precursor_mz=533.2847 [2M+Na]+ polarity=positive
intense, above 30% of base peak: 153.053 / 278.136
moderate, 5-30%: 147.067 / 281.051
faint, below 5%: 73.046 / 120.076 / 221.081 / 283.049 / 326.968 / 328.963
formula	C13H21NO4
fragments	278.136 C13H21NNaO4+
groups	carboxylic acid, amide, piperidine
smiles	CC1CCCN(C(=O)C2CCCOC2)C1C(=O)O
name	3-methyl-1-(oxane-3-carbonyl)piperidine-2-carboxylic acid
instrument	Bruker timsTOF Pro 2
collision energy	40 eV
ccs	218.4
